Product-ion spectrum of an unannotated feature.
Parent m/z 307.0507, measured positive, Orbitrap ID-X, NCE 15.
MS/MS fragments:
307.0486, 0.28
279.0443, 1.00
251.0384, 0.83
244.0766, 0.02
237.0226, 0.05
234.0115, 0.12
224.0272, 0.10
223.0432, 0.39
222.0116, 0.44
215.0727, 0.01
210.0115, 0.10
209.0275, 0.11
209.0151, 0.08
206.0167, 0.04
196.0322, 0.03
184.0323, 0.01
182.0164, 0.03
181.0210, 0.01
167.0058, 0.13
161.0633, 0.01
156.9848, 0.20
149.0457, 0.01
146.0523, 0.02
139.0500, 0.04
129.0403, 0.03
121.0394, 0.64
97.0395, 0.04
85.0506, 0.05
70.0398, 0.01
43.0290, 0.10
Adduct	[M+H]+
Neutral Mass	306.0432
Precursor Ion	C12H9ClFN6O+
Fragments	224.0272 C11H8ClFNO+, 222.0116 C11H6ClFNO+, 167.0058 C9H5ClF+
Formula	C12H8ClFN6O
Rdbe	11
Groups	aniline nitrogen, benzene ring, furan, aryl fluoride, aryl chloride
Smiles	N(=Cc1ccc(-c2ccc(F)c(Cl)c2)o1)n1nnnc1N
